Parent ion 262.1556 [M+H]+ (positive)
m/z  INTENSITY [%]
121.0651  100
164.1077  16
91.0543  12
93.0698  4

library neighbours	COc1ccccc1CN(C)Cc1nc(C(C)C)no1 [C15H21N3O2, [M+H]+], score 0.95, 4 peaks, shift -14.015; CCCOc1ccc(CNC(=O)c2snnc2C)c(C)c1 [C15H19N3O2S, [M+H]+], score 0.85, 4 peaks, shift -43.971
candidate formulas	C7H19N9S (-0.3 ppm), C11H20FN3O3 (-2.1 ppm), C14H19N3O2 (+2.3 ppm), C12H24NO3P (-4.0 ppm); 8 CHNOPSFCl formulas within 10 ppm
formula	C14H19N3O2
diagnostic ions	91.0543 = benzyl/tropylium
rdbe	7
name	[(3-ethyl-1,2,4-oxadiazol-5-yl)methyl][(2-methoxyphenyl)methyl]methylamine
smiles	C(C)c1noc(CN(C)Cc2ccccc2OC)n1
instrument	Bruker timsTOF Pro 2
collision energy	20 eV
ccs	158.5
